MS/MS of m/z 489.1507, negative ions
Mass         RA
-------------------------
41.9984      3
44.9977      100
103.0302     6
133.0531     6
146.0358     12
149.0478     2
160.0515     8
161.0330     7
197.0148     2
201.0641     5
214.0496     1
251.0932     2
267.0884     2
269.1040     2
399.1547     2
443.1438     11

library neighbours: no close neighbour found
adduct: [M+HCOO]-
formula: C21H19F3N6O2
diagnostic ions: 41.9984 = cyanate
rdbe: 14
smiles: O=C(Cn1cnc2ncccc2c1=O)N1CC2CN(c3ccc(C(F)(F)F)cn3)CC2C1
instrument: Orbitrap ID-X, MSn scans merged into one pseudo-MS2
collision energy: NCE 15/20/40/60 merged
